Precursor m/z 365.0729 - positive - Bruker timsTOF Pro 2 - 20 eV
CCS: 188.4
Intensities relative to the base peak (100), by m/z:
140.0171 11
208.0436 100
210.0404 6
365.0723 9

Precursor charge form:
[M+H]+
Propose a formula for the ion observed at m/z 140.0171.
C6H6NOS+
From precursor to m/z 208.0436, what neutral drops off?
C7H8ClNO
Based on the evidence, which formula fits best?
C17H17ClN2O3S
Rings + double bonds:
10
Deduced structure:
COc1ccc(Cl)cc1NC(=O)c1sc(NC(=O)C2CC2)cc1C
